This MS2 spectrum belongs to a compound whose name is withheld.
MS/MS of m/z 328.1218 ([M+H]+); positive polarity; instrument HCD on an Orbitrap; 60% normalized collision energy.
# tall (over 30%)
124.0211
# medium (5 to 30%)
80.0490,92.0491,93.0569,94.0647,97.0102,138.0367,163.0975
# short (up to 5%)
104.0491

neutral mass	327.1154
precursor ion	C16H18N5OS+
fragments	163.0975 C8H11N4+, 138.0367 C7H8NS+, 94.0647 C6H8N+, 93.0569 C6H7N+, 92.0491 C6H6N+
formula	C16H17N5OS
rdbe	11
groups	amide; thioether; benzene ring
smiles	CC(C)c1nnc2ccc(SCC(=O)Nc3ccccc3)nn12
